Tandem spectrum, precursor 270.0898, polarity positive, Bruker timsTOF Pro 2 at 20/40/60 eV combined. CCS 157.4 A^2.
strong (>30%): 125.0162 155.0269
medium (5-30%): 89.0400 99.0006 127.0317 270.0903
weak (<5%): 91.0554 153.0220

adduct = [M+H]+
neutral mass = 269.0819
precursor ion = C13H17ClNO3+
fragments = 155.0269 C8H8ClO+, 127.0317 C7H8Cl+, 125.0162 C7H6Cl+, 99.0006 C5H4Cl+, 91.0554 C7H7+, 89.0400 C7H5+
diagnostic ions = 125.0162 = chlorobenzyl, 91.0554 = benzyl/tropylium
formula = C13H16ClNO3
rdbe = 6
groups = carboxylic acid, methoxy, tertiary amine, benzene ring, pyrrolidine, aryl chloride
smiles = COc1ccc(Cl)cc1CN1CCCC1C(=O)O
